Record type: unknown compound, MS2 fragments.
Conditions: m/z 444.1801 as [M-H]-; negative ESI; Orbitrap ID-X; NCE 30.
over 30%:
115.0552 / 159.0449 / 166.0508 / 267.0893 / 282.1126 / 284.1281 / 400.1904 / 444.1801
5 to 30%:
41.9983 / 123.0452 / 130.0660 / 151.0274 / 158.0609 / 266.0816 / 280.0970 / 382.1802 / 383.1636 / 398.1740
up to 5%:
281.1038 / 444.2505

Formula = C27H27NO5
Groups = carboxylic acid; amide; methoxy; benzene ring
Smiles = COc1ccc(C(=O)NC2(C(=O)O)Cc3ccccc3C2)cc1OCCc1cccc(C)c1
